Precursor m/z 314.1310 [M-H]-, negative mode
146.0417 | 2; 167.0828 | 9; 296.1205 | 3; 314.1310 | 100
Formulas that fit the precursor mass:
C17H18FN3O2 (-0.1 ppm), C10H26N3O4PS (+0.4 ppm), C11H24Cl2FN5 (-3.2 ppm), C10H15F2N9O (+4.8 ppm); 18 CHNOPSFCl formulas within 5 ppm
Deduce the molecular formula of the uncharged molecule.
C17H18FN3O2
Exercise: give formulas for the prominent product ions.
296.1205 C17H15FN3O-, 167.0828 C8H11N2O2-
2D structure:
NC(=O)C1(NC(=O)c2cnc3ccc(F)cc3c2)CCCCC1
Instrument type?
Orbitrap ID-X
Energy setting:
NCE 20%
